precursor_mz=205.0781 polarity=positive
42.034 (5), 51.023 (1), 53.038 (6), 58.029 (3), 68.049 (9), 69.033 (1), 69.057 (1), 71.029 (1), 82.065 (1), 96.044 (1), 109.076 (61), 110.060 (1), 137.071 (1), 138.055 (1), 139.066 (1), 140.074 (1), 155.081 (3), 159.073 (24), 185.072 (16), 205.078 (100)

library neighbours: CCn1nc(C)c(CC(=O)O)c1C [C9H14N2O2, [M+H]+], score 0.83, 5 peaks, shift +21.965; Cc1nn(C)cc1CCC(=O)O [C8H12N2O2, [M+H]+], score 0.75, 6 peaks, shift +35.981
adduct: [M+H]+
candidate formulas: C8H10F2N2O2 (-1.0 ppm), C13H13Cl (+1.2 ppm), C9H14FO2P (-3.5 ppm), C10H14ClFO (-4.4 ppm), C11H9FN2O (+4.6 ppm)
formula: C8H10F2N2O2
precursor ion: C8H11F2N2O2+
fragments: 185.072 C8H10FN2O2+, 159.073 C7H9F2N2+, 155.081 C7H11N2O2+, 109.076 C6H9N2+
groups: carboxylic acid; pyrazole
smiles: Cc1nn(C(F)F)c(C)c1CC(=O)O
instrument: Orbitrap ID-X, MSn scans merged into one pseudo-MS2
collision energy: merged NCE 15/20/40/45/60
